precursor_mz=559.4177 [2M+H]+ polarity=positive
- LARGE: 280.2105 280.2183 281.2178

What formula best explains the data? C14H25N5O
Assign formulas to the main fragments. 280.2105 C14H26N5O+
Ring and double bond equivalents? 5
Instrument: Bruker timsTOF Pro 2
Energy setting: 60 eV
Collision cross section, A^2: 257.2
